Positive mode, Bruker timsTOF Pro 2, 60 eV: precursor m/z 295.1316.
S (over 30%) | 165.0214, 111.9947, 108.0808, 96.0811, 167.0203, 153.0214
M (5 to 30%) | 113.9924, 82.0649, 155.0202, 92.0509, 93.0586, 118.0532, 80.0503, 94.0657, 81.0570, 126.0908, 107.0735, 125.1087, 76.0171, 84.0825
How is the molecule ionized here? [M+H]+
Formula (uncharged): C14H19ClN4O
Give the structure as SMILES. NCC1(O)CCN(Cc2cnc3ccc(Cl)cn23)CC1
